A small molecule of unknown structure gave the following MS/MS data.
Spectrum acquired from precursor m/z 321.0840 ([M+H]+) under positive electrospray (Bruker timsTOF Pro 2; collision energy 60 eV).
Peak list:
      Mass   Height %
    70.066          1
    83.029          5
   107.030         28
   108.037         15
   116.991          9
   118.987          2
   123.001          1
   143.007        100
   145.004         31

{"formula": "C13H18ClFN2O2S", "smiles": "CS(=O)(=O)NC1CCCN(Cc2ccc(F)c(Cl)c2)C1"}
